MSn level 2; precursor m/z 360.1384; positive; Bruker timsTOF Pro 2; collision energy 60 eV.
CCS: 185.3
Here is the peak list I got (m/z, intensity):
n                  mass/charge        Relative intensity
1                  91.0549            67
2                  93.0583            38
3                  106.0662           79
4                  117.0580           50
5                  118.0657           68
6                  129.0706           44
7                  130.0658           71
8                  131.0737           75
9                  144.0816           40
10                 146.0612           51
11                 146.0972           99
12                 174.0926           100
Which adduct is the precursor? [M+H]+
Mass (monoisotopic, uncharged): 359.1304
Annotated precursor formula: C18H22N3O3S+
Formula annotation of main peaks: 174.0926 C11H12NO+, 146.0972 C10H12N+, 106.0662 C7H8N+
Give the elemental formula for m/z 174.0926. C11H12NO+
Precursor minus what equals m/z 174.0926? C7H10N2O2S
Suggest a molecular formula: C18H21N3O3S
Double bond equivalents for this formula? 10
List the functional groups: lactam, sulfonamide, benzene ring, pyridine
Enter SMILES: S(=O)(=O)(NCCc1ccccn1)c1ccc(N2CCCC2=O)cc1C
